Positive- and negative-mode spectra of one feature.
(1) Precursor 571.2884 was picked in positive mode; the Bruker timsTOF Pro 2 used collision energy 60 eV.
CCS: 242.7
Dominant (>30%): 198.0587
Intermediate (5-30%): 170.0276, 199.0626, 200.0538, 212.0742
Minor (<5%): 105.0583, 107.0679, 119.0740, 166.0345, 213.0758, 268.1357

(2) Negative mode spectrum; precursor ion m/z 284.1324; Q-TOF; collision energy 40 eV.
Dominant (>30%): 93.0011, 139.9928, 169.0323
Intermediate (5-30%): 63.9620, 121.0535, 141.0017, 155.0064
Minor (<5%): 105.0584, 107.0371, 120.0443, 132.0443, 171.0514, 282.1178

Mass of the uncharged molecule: 285.1406 from 571.2884 as [2M+H]+, 285.1397 from 284.1324 as [M-H]-.
Formula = C14H23NO3S
Fragments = from the [2M+H]+ precursor, 212.0742 C10H14NO2S+; 198.0587 C9H12NO2S+; 170.0276 C7H8NO2S+; 105.0583 C7H7N+
Smiles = CCS(=O)(=O)c1ccc(NCC(O)C(C)(C)C)cc1
